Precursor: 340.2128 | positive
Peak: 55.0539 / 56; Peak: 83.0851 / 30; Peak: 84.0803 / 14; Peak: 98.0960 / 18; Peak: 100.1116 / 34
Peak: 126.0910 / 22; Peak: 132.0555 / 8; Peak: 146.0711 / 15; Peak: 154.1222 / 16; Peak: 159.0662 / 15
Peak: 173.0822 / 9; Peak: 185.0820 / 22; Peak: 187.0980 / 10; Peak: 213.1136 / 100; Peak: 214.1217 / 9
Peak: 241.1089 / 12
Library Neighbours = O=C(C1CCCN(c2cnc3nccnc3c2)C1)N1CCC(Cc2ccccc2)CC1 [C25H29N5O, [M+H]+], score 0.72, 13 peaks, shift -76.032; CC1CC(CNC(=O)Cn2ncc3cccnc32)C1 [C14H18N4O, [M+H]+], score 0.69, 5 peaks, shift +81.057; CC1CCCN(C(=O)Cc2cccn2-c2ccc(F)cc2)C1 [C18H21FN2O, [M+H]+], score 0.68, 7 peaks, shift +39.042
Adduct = [M+H]+
Formula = C19H25N5O
Smiles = CC1CCCN(C(=O)C2CCCN(c3cnc4nccnc4c3)C2)C1
Name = 3-(3-METHYLPIPERIDINE-1-CARBONYL)-1-{PYRIDO[2,3-B]PYRAZIN-7-YL}PIPERIDINE
Instrument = Orbitrap ID-X
Collision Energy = NCE 60%
